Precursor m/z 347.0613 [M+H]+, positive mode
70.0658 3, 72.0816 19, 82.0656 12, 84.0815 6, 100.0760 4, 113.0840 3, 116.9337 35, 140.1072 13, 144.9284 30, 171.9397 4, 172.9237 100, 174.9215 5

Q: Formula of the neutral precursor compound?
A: C13H19BrN2O4
Q: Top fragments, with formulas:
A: 172.9237 C5H2BrO2+, 171.9397 C5H3BrNO+, 144.9284 C4H2BrO+, 140.1072 C8H14NO+, 116.9337 C3H2Br+, 84.0815 C5H10N+, 82.0656 C5H8N+, 72.0816 C4H10N+
Q: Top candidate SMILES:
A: CC1COCC(CO)(CNC(=O)c2coc(Br)c2)N1C
Q: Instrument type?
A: Bruker timsTOF Pro 2
Q: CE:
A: 60 eV
